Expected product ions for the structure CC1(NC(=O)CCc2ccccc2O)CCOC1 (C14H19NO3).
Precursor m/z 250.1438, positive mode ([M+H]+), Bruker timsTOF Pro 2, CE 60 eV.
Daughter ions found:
30-100% at m/z 77.0395 [C6H5+] 107.0499 [C7H7O+].
5-30% at m/z 79.0550 [C6H7+] 91.0550 [C7H7+] 103.0546 [C8H7+].
0-5% at m/z 93.0707 [C7H9+] 121.0656 [C8H9O+].
